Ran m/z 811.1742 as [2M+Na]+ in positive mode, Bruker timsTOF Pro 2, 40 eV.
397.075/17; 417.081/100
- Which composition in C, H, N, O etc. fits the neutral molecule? C17H16F2N4O3S
